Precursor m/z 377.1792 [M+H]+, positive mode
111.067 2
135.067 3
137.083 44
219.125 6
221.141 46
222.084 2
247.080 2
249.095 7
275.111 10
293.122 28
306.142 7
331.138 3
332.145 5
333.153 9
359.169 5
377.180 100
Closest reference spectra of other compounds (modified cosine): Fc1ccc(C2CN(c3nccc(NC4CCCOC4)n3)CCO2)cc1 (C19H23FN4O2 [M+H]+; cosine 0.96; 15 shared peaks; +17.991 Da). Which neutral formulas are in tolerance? C11H29N4O8P (-1.0 ppm), C19H22F2N4O2 (+2.2 ppm), C16H26ClF5N2 (+3.9 ppm), C12H27F2N4O5P (+8.5 ppm), C17H30ClN2O3P (+9.7 ppm); 90 CHNOPSFCl formulas within 10 ppm. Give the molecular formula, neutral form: C19H22F2N4O2. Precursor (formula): C19H23F2N4O2+. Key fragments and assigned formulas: 333.153 C17H19F2N4O+, 293.122 C14H15F2N4O+, 275.111 C14H13F2N4+. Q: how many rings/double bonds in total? 10. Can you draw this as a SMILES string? c1(NC2CCCOC2)ccnc(N2CCOC(c3ccc(F)c(F)c3)C2)n1. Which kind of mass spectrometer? Bruker timsTOF Pro 2. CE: 40 eV. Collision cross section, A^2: 194.2.
